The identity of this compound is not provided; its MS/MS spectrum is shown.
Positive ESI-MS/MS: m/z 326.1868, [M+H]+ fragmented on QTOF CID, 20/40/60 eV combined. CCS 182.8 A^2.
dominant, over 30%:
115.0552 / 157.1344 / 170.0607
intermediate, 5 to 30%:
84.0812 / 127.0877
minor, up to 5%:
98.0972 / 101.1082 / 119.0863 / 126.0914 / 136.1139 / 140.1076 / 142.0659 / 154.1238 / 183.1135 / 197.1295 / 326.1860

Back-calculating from [M+H]+, 326.1868 - 1.0073 yields a neutral mass of 325.1795 Da.
Against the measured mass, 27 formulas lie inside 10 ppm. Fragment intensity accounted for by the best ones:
C10H25FN7O2P +1.2 ppm, 98%
C19H23N3O2 +1.5 ppm, 100%
C14H24ClN7 +4.2 ppm, 95%
C15H19N9 +9.8 ppm, 94%
Candidate C19H23N3O2 preferred (+1.5 ppm, RDBE 10); candidates such as C10H25FN7O2P achieve the same coverage only with more heteroatom kinds.
My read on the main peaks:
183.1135 C9H15N2O2+, loss of C10H9N
170.0607 C11H8NO+, loss of C8H16N2O
157.1344 C8H17N2O+, loss of C11H7NO
142.0659 C10H8N+, loss of C9H16N2O2
127.0877 C6H11N2O+, loss of C13H13NO
84.0812 C5H10N+, loss of C14H14N2O2; tetrahydropyridinium (piperidine type)
Solution: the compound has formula C19H23N3O2 and SMILES c1(-c2ccccc2)ccc(C(=O)N2CCC(NC(=O)CC)CC2)[nH]1.
